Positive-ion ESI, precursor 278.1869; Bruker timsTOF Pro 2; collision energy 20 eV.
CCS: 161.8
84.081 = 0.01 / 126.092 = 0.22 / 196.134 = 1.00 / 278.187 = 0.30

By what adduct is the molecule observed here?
[M+H]+
Predicted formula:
C15H23N3O2
Give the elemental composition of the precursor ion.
C15H24N3O2+
Major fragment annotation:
196.134 C11H18NO2+, 126.092 C7H12NO+
Does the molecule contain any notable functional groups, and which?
amide; alcohol; pyrrolidine; imidazole
Annotation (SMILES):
Cc1nccn1CC1CCCN1C(=O)CC1(O)CCC1
Chemical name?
2-(1-hydroxycyclobutyl)-1-{2-[(2-methyl-1H-imidazol-1-yl)methyl]pyrrolidin-1-yl}ethan-1-one
